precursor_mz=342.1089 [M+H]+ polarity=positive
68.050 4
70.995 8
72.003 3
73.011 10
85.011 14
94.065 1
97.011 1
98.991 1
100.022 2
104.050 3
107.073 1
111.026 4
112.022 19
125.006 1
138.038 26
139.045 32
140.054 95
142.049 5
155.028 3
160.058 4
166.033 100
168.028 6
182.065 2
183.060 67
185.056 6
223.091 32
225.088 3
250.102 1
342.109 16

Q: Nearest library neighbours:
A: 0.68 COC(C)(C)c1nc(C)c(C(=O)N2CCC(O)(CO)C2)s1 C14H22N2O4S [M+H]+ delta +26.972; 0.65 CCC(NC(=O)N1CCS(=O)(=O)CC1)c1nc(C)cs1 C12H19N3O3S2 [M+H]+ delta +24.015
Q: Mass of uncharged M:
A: 341.1010
Q: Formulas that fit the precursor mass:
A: C15H17F2N3O2S (+2.0 ppm), C11H17F2N3O7 (-5.4 ppm), C10H15F4N7S (-8.7 ppm); 81 CHNOPSFCl formulas within 10 ppm
Q: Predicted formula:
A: C15H17F2N3O2S
Q: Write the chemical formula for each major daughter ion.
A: 160.058 C7H8F2NO+, 139.045 C7H9NS+, 112.022 C5H6NS+, 68.050 C4H6N+
Q: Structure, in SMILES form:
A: Cc1nc(C2CC2)sc1C(=O)NC(C)(C)c1cc(C(F)F)on1
Q: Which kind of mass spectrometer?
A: Bruker timsTOF Pro 2
Q: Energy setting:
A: 40 eV
Q: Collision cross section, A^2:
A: 183.6
